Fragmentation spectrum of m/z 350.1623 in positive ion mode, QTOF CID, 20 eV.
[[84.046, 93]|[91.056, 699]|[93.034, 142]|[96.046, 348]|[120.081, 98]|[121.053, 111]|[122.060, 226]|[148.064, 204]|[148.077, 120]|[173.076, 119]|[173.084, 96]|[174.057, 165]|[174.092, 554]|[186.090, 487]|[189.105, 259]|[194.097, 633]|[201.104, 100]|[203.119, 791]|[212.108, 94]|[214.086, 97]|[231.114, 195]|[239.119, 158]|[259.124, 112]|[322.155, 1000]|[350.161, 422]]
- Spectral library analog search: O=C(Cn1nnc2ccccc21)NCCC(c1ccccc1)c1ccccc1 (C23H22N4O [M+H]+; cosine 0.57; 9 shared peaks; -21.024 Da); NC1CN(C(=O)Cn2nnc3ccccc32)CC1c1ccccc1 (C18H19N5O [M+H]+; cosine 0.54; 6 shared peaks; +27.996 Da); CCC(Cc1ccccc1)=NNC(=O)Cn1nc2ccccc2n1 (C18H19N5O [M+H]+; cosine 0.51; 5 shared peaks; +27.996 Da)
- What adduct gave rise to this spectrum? [M+H]+
- Chemical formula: C19H19N5O2
- Assign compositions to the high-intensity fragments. 203.119 C12H15N2O+, 186.090 C12H12NO+, 174.092 C11H12NO+, 96.046 C5H6NO+, 91.056 C7H7+
- Any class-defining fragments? 91.056 = benzyl/tropylium
- Identify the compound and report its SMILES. O=C(Cn1nnc2ccccc21)NC1CC(=O)N(Cc2ccccc2)C1
- Chemical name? 2-(1H-1,2,3-benzotriazol-1-yl)-N-(1-benzyl-5-oxopyrrolidin-3-yl)acetamide
